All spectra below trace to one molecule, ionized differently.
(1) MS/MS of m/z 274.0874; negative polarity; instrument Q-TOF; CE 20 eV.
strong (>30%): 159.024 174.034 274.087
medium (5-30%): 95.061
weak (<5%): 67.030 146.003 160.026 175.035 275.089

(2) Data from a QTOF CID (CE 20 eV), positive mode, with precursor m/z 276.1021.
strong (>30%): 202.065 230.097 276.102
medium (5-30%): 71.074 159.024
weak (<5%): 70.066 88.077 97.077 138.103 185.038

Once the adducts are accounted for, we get 275.0947 from 274.0874 as [M-H]-; 275.0948 from 276.1021 as [M+H]+.
What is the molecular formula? C10H17N3O4S. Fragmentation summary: from the [M-H]- precursor, 174.034 C5H8N3O2S-, 159.024 C5H7N2O2S-, 95.061 C5H7N2-. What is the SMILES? S(=O)(=O)(NC(C(=O)O)C(C)C)c1ccnn1CC.
